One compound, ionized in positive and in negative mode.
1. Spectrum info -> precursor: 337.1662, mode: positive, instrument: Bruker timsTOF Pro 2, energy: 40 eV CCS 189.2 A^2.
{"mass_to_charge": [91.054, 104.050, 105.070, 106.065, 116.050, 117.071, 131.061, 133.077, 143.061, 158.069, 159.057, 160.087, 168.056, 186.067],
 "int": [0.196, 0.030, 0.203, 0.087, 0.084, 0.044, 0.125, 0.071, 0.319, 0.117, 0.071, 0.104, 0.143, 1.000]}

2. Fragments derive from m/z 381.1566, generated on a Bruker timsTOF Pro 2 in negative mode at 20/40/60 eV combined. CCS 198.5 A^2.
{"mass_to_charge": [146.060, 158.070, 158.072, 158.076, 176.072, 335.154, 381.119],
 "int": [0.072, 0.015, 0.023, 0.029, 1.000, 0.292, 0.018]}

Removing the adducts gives 336.1589 from 337.1662 as [M+H]+; 336.1584 from 381.1566 as [M+HCOO]-.
- Write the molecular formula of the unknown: C19H20N4O2
- Which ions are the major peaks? from the [M+HCOO]- precursor, 335.154 C19H19N4O2-, 176.072 C10H10NO2-, 146.060 C9H8NO-
- Assigned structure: O=C(Nc1cnn(-c2ccccc2)c1)NC(CCO)c1ccccc1
